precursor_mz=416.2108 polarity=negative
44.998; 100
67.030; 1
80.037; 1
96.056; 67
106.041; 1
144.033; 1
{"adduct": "[M+HCOO]-", "formula": "C17H27F2N5O2", "fragments": "96.056 C4H6N3-", "groups": "tertiary amine; urea; morpholine; imidazole", "smiles": "O=C(NCc1nccn1C(F)F)NCC1(N2CCOCC2)CCCCC1", "instrument": "Orbitrap ID-X", "collision_energy": "60% (normalized)"}
